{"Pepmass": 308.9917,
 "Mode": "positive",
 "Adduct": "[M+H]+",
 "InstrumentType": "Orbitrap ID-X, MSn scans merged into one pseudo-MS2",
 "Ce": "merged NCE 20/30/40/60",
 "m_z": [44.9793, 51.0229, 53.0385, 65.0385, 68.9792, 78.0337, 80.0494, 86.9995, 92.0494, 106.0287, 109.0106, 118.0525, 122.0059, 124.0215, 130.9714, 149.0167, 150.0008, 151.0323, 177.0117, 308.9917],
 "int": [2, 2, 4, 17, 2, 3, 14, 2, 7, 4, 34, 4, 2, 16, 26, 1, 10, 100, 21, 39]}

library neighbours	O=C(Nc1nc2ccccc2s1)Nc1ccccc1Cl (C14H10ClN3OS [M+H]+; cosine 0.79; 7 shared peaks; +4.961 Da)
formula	C13H9ClN2OS2
rdbe	10
smiles	O=C(Cc1ccc(Cl)s1)Nc1nc2ccccc2s1
